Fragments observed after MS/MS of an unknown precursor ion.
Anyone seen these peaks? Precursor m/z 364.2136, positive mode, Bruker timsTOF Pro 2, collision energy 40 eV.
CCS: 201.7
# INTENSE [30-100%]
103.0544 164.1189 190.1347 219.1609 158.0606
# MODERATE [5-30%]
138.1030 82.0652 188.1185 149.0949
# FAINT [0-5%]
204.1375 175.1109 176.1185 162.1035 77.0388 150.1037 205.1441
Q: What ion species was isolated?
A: [M+H]+
Q: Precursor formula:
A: C21H26N5O+
Q: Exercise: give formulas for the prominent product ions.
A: 219.1609 C12H19N4+; 190.1347 C11H16N3+; 188.1185 C11H14N3+; 176.1185 C10H14N3+; 164.1189 C9H14N3+; 158.0606 C10H8NO+; 138.1030 C7H12N3+; 82.0652 C5H8N+
Q: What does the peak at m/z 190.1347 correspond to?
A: C11H16N3+
Q: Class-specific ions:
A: 77.0388 = phenyl
Q: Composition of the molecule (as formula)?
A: C21H25N5O
Q: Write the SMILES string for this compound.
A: CC(C)c1ccnc(N2CCN(Cc3ncc(-c4ccccc4)o3)CC2)n1
Q: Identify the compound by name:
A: 2-{4-[(5-phenyl-1,3-oxazol-2-yl)methyl]piperazin-1-yl}-4-(propan-2-yl)pyrimidine
